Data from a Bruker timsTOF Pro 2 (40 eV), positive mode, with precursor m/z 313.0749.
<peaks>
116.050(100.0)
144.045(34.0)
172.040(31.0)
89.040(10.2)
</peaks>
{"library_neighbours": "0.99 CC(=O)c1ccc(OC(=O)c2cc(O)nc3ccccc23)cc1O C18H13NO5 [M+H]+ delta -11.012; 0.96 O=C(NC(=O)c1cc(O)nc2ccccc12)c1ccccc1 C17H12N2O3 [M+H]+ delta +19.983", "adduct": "[M+H]+", "formula": "C17H13ClN2O2", "fragments": "172.040 C10H6NO2+, 144.045 C9H6NO+, 116.050 C8H6N+, 89.040 C7H5+", "name": "N-(2-chloro-4-methylphenyl)-2-phenyl-1,3-oxazole-4-carboxamide", "smiles": "Cc1ccc(NC(=O)c2coc(-c3ccccc3)n2)c(Cl)c1"}
